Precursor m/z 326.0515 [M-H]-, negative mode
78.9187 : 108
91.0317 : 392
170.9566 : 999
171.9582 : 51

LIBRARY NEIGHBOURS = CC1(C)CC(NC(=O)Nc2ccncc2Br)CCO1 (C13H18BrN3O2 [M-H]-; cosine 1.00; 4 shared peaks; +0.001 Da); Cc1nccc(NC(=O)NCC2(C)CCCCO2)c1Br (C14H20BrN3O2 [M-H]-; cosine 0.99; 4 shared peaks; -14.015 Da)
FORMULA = C13H18BrN3O2
PRECURSOR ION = C13H17BrN3O2-
SMILES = O=C(NCC1(O)CCCCC1)Nc1ccncc1Br
INSTRUMENT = Bruker timsTOF Pro 2
COLLISION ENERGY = 40 eV
CCS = 169.6
